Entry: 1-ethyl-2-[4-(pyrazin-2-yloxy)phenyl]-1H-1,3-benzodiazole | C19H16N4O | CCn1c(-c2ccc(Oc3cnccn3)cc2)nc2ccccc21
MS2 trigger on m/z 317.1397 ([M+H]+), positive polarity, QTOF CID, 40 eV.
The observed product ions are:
pico m/z 92.050, int. 6
pico m/z 220.087, int. 4
pico m/z 233.095, int. 4
pico m/z 234.103, int. 12
pico m/z 260.106, int. 14
pico m/z 261.114, int. 100 C16H13N4+
pico m/z 273.114, int. 5 C17H13N4+
pico m/z 274.121, int. 8
pico m/z 289.108, int. 4 C17H13N4O+
pico m/z 289.145, int. 36 C18H17N4+
pico m/z 317.140, int. 15 C19H17N4O+
CCS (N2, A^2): 179.0
